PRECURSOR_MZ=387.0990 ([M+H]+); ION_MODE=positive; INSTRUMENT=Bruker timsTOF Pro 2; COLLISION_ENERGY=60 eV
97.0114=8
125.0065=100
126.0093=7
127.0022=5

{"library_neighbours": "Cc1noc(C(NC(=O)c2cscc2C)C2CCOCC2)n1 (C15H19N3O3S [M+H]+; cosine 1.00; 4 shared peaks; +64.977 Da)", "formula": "C17H17F3N2O3S", "smiles": "Cc1ccc(C(=O)NCC(=O)NCCOc2ccc(C(F)(F)F)cc2)s1"}
